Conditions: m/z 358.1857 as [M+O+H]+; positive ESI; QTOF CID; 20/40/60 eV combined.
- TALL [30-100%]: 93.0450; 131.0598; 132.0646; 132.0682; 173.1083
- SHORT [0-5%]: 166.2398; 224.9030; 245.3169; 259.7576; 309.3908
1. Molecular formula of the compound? C18H23N5O2
2. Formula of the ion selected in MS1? C18H24N5O3+
3. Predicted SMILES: n1c(CN2CCN3C(=O)C(=O)NCC3C2)n(CCC)c2ccccc12
4. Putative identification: 8-[(1-propyl-1H-1,3-benzodiazol-2-yl)methyl]-octahydro-1H-[1,4]diazino[1,2-a]pyrazine-3,4-dione
